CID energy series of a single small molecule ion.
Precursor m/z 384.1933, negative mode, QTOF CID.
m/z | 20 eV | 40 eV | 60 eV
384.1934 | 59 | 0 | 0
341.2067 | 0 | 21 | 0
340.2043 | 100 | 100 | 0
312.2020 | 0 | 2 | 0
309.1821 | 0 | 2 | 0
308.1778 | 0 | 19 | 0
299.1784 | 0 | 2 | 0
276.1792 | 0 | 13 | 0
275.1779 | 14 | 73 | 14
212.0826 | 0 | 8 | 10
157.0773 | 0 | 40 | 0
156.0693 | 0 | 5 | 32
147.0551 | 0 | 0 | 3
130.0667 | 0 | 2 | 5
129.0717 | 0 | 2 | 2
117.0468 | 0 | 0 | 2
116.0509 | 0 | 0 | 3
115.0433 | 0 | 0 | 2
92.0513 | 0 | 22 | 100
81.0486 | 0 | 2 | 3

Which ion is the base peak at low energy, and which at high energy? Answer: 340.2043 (C20H26N3O2-) and 92.0513 (C6H6N-), respectively.
{"adduct": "[M-H]-", "fragments": "340.2043 C20H26N3O2-; 308.1778 C19H22N3O-; 157.0773 C10H9N2-; 156.0693 C10H8N2-; 92.0513 C6H6N-", "formula": "C21H27N3O4", "smiles": "COCCC1(CNC(=O)c2ccc(-n3ncc(C(=O)O)c3C)cc2)CCCC1", "name": "1-[4-({[1-(2-methoxyethyl)cyclopentyl]methyl}carbamoyl)phenyl]-5-methyl-1H-pyrazole-4-carboxylic acid"}
